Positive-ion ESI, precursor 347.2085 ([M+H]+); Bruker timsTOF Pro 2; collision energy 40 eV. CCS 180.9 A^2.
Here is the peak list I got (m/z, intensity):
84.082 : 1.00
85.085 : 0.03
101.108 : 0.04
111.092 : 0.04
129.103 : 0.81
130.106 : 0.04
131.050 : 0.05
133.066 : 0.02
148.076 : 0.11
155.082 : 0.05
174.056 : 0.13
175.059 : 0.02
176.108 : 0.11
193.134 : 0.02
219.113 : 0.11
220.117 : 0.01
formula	C18H26N4O3
name	N,N-dimethyl-3-(2-{[(2-oxoazepan-3-yl)carbamoyl]amino}ethyl)benzamide
smiles	CN(C)C(=O)c1cccc(CCNC(=O)NC2CCCCNC2=O)c1
